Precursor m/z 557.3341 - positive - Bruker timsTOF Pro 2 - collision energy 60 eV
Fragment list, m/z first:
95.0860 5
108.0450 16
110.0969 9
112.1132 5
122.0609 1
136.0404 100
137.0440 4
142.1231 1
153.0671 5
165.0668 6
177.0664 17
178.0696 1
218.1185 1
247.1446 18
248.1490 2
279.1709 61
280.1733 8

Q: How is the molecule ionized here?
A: [2M+H]+
Q: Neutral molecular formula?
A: C15H22N2O3
Q: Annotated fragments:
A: 279.1709 C15H23N2O3+, 247.1446 C14H19N2O2+, 177.0664 C9H9N2O2+, 165.0668 C8H9N2O2+, 136.0404 C7H6NO2+, 112.1132 C7H14N+, 110.0969 C7H12N+, 108.0450 C6H6NO+
Q: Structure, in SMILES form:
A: COCC1CCCN(C(=O)c2cc(C)nc(O)c2)CC1
